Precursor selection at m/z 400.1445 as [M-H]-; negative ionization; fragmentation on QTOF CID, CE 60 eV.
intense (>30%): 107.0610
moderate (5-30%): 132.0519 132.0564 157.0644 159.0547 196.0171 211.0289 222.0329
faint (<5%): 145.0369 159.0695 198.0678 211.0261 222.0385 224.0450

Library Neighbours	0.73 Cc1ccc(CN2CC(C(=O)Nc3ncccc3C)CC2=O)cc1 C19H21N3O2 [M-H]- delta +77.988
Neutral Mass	401.1522
Candidate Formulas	C19H23N5O3S (-1.0 ppm), C19H21ClFN7 (-3.3 ppm), C22H19N5O3 (+7.4 ppm), C19H23F4N3S (-7.7 ppm); 120 CHNOPSFCl formulas within 10 ppm
Formula	C19H23N5O3S
Fragments	222.0329 C9H8N3O2S-, 196.0171 C7H6N3O2S-, 107.0610 C6H7N2-
Smiles	CCCn1c(CCC(=O)Nc2ccc(C)cn2)nc2cc(S(N)(=O)=O)ccc21
